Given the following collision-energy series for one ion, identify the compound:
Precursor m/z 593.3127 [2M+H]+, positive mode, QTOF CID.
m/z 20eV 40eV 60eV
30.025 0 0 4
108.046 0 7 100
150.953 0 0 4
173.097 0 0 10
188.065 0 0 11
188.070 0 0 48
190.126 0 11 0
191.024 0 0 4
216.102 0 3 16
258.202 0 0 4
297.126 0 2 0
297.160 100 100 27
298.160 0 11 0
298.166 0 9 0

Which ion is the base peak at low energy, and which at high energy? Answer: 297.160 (C18H21N2O2+) and 108.046 (C6H6NO+), respectively.
Provide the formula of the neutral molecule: C18H20N2O2
Structure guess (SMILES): Cc1[nH]ccc1C(=O)N1CCC2(CCc3ccccc3O2)C1
Compound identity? 1'-(2-methyl-1H-pyrrole-3-carbonyl)-3,4-dihydrospiro[1-benzopyran-2,3'-pyrrolidine]
